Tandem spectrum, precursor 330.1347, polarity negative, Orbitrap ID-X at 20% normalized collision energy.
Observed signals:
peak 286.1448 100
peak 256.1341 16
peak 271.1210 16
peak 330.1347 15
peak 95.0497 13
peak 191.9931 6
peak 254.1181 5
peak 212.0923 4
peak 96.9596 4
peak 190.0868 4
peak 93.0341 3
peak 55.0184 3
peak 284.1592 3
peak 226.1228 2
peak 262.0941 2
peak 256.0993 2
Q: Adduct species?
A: [M-H]-
Q: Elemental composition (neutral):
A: C18H21NO5
Q: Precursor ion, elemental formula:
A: C18H20NO5-
Q: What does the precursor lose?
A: CO2 (carbon dioxide) to 286.1448
Q: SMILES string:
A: COc1cc2c(cc1OC)CN(C(C)c1ccc(C(=O)O)o1)CC2
